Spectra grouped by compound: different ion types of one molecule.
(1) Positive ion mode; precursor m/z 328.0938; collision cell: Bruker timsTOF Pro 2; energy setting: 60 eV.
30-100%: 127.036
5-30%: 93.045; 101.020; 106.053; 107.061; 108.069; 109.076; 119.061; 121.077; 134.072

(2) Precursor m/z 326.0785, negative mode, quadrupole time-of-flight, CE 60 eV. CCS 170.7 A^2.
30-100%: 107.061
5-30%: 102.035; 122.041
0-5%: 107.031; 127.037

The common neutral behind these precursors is 327.0865 from 328.0938 as [M+H]+; 327.0858 from 326.0785 as [M-H]-.
{"formula": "C14H15F2N3O2S", "fragments": "from the [M-H]- precursor, 107.061 C6H7N2-; 102.035 C7H4N-", "smiles": "Cc1nccnc1CCNS(=O)(=O)c1ccc(C(F)F)cc1"}
